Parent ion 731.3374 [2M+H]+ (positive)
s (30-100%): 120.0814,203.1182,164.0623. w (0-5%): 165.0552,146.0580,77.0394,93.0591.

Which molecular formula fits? C20H20FN5O. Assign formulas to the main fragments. 203.1182 C12H15N2O+, 164.0623 C8H7FN3+. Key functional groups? urea; benzene ring; pyrimidine; aryl fluoride. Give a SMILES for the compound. c1ccc(F)c2ncnc(NC(C)c3ccc(NC(=O)NC4CC4)cc3)c12. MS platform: Bruker timsTOF Pro 2. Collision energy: 60 eV. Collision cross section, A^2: 254.9.
